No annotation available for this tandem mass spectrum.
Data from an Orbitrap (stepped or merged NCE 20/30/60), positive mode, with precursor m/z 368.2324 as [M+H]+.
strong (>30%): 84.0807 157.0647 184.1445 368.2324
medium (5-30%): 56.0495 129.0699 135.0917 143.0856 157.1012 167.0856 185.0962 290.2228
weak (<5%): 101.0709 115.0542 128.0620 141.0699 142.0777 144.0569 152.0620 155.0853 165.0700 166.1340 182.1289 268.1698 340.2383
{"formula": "C22H29N3O2", "smiles": "c12ccccc1CCCC21CC1C(=O)N1CCCC(N2CCNCC2=O)C1"}
